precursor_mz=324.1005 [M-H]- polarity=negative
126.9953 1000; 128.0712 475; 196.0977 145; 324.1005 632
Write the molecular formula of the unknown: C16H20ClNO4. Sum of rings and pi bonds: 7. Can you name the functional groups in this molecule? carboxylic acid, amide, benzene ring, piperidine, aryl chloride. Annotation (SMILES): O=C(O)C1CCCN(C(=O)CCCOc2ccccc2Cl)C1. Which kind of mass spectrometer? Bruker timsTOF Pro 2. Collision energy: stepped 20/40/60 eV. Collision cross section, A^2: 176.2.
